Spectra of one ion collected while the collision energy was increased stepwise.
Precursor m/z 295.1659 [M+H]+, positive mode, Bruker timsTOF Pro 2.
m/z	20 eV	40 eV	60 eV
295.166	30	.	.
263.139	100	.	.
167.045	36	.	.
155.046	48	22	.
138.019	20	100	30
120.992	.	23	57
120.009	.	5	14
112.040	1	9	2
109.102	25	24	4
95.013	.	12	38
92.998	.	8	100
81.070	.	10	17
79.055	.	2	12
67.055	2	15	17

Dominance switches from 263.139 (C14H19N2O3+) to 92.998 (C5HO2+) across the collision energy range.
Determine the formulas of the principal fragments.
263.139 C14H19N2O3+; 167.045 C7H7N2O3+; 155.046 C6H7N2O3+; 138.019 C6H4NO3+; 120.992 C6HO3+; 120.009 C6H2NO2+; 109.102 C8H13+; 95.013 C5H3O2+
Identify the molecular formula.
C15H22N2O4
SMILES:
COCC1(CNC(=O)c2cc(C(N)=O)co2)CCCCC1
